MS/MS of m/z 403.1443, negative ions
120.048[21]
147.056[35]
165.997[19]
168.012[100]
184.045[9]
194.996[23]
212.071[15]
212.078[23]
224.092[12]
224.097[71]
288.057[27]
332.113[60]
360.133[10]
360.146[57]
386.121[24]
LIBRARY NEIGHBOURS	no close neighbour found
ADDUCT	[M-H]-
NEUTRAL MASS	404.1518
CANDIDATE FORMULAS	C19H24N4O4S (-0.6 ppm), C11H28N6O6S2 (+1.0 ppm), C16H34Cl2N2OS2 (+6.5 ppm), C11H29ClN8O2S2 (-6.8 ppm), C18H24F3N2O3P (+9.7 ppm); 148 CHNOPSFCl formulas within 10 ppm
FORMULA	C19H24N4O4S
FRAGMENTS	386.121 C19H20N3O4S-; 168.012 C7H6NO2S-; 147.056 C8H7N2O-
GROUPS	amide; sulfonamide; urea; benzene ring
SMILES	CCN(CC)S(=O)(=O)c1ccc(CNC(=O)c2cccc(NC(N)=O)c2)cc1
INSTRUMENT	Bruker timsTOF Pro 2
COLLISION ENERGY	40 eV
CCS	190.0
